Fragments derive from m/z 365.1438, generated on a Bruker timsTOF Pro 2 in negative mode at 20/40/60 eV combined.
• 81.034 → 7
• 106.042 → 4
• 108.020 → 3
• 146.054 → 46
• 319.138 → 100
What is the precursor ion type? [M+HCOO]-. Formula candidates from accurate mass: C16H18F2N4O (+2.3 ppm), C14H23F2N2O2P (-2.9 ppm), C15H20N4O4 (-8.9 ppm), C10H23ClF2N4O3 (+9.1 ppm); 35 CHNOPSFCl formulas within 10 ppm. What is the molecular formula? C16H18F2N4O. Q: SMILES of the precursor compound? O=C(Nc1cnn(CC(F)F)c1)NC1(c2ccccc2)CCC1. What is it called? 1-[1-(2,2-difluoroethyl)-1H-pyrazol-4-yl]-3-(1-phenylcyclobutyl)urea.
